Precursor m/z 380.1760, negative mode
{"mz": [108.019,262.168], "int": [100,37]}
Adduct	[M-H]-
Candidate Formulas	C17H27N5O3S (-0.5 ppm), C16H32ClN3O3S (-5.3 ppm), C11H27ClF3N7O2 (-8.9 ppm); 64 CHNOPSFCl formulas within 10 ppm
Formula	C17H27N5O3S
Fragments	262.168 C13H20N5O-; 108.019 C4H2N3O-
Smiles	O=C(Nc1ccnn1C1CCS(=O)(=O)C1)N1CCN(C2CCCC2)CC1
Name	4-cyclopentyl-N-[1-(1,1-dioxo-1lambda6-thiolan-3-yl)-1H-pyrazol-5-yl]piperazine-1-carboxamide
Instrument	Bruker timsTOF Pro 2
Collision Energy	40 eV
Ccs	214.9
